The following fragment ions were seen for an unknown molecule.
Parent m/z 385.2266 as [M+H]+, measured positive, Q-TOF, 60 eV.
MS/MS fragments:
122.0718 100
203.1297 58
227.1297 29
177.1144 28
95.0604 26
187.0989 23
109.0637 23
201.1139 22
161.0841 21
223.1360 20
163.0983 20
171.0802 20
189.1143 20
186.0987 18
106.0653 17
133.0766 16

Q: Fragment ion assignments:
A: 161.0841 C8H9N4+; 133.0766 C8H9N2+; 122.0718 C6H8N3+
Q: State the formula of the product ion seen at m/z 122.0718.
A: C6H8N3+
Q: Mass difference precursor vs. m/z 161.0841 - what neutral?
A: C11H17FN4
Q: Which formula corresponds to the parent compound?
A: C19H25FN8
Q: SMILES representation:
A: Cc1nnc(N(C)CC2CC(F)CN2c2ccnc(N(C)C)n2)c(C#N)c1C
